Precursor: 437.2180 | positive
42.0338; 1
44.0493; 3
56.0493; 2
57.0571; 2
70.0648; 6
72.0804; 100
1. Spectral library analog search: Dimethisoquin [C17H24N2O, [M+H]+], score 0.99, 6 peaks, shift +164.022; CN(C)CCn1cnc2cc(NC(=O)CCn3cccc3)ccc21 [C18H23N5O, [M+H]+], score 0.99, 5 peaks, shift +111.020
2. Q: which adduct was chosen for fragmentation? [M+H]+
3. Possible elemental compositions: C24H28N4O4 (-0.8 ppm), C17H34ClN6O3P (-2.6 ppm), C23H31F2N2O2P (+3.7 ppm), C13H31ClF2N8O4 (-4.0 ppm); 69 CHNOPSFCl formulas within 5 ppm
4. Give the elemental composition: C24H28N4O4
5. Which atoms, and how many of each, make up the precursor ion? C24H29N4O4+
6. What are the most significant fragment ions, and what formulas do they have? 72.0804 C4H10N+; 70.0648 C4H8N+; 44.0493 C2H6N+
7. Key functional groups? amide; methoxy; tertiary amine; benzene ring; pyrazole
8. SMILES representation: COc1ccc2c(c1)CC(C(=O)Nc1ccc(-c3cn[nH]c3)cc1OCCN(C)C)CO2
9. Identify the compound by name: chroman 1
10. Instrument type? Orbitrap ID-X
11. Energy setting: NCE 60
